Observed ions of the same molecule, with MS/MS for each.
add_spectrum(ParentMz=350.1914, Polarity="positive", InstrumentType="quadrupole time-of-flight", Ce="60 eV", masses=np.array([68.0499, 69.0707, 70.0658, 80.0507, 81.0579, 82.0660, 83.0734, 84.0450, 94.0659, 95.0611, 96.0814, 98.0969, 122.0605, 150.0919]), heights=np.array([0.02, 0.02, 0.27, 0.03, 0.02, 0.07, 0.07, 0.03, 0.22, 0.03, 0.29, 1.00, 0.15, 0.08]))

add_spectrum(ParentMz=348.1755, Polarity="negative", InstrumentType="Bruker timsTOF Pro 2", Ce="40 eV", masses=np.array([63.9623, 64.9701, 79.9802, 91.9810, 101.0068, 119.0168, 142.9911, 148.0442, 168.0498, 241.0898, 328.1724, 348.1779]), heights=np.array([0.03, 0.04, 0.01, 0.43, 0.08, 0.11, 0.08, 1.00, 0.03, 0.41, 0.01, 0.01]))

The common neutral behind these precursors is 349.1841 from 350.1914 as [M+H]+; 349.1828 from 348.1755 as [M-H]-.
Formula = C15H28FN3O3S
Fragments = from the [M+H]+ precursor, 122.0605 C7H8NO+, 98.0969 C6H12N+, 96.0814 C6H10N+, 82.0660 C5H8N+, 70.0658 C4H8N+
Smiles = CN1CCC(N2CC(NS(=O)(=O)CC(C)(C)CF)CC2=O)CC1
